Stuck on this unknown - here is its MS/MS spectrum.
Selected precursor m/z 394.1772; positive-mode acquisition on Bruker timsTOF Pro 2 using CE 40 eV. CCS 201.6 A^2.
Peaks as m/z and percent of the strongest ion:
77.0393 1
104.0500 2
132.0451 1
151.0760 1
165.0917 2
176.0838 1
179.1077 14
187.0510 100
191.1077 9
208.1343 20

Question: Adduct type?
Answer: [M+H]+
Question: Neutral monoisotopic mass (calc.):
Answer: 393.1689
Question: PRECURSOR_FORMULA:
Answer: C22H24N3O4+
Question: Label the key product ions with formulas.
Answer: 208.1343 C12H18NO2+, 191.1077 C12H15O2+, 187.0510 C10H7N2O2+, 179.1077 C11H15O2+
Question: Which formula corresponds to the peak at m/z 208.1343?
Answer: C12H18NO2+
Question: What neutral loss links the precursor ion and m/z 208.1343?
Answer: C10H6N2O2
Question: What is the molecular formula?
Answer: C22H23N3O4
Question: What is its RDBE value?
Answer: 13
Question: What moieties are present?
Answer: amide, phenol, methoxy, benzene ring, pyrrolidine, pyrazole
Question: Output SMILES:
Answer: COc1cc(OC)cc(C2CCN(C(=O)c3nn(-c4ccccc4)cc3O)C2)c1
